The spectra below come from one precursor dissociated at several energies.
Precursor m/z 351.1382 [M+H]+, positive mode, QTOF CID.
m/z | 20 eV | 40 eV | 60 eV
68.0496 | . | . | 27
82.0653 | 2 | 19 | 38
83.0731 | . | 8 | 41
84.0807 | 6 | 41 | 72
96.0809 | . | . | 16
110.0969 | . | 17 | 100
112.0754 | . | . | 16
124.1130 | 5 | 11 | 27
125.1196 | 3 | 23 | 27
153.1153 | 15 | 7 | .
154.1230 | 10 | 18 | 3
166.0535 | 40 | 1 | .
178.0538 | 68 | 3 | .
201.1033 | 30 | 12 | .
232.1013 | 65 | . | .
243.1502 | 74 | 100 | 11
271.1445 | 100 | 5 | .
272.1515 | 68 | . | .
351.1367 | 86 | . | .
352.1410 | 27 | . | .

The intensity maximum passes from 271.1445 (C16H19N2O2+) at low energy to 110.0969 (C7H12N+) at high energy.
Fragments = 272.1515 C16H20N2O2+; 271.1445 C16H19N2O2+; 243.1502 C15H19N2O+; 232.1013 C10H18NO3S+; 201.1033 C12H13N2O+; 178.0538 C6H12NO3S+; 166.0535 C5H12NO3S+; 154.1230 C9H16NO+
Formula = C17H22N2O4S
Smiles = CC(C)(C(=O)N1CCC(Oc2ccc(C#N)cc2)CC1)S(C)(=O)=O
